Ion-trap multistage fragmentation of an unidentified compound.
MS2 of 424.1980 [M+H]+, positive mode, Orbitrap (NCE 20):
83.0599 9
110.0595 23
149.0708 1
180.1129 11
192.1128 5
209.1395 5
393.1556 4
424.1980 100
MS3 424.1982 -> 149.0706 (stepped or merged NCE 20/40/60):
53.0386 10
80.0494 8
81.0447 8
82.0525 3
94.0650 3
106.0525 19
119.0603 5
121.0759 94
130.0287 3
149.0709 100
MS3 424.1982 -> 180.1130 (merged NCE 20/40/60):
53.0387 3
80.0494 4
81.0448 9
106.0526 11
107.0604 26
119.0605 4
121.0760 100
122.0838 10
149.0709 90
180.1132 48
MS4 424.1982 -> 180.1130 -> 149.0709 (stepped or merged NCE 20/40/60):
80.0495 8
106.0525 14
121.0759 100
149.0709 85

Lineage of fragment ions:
C22H26N5O4+ -(C14H17N3O3)-> C8H9N2O+
C22H26N5O4+ -(C13H12N2O3)-> C9H14N3O+ -(CH5N)-> C8H9N2O+
{"formula": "C22H25N5O4", "smiles": "CN1C(=O)CC(CNC(=O)CCCN2C(=O)c3ccccc3C2=O)C1c1nccn1C"}
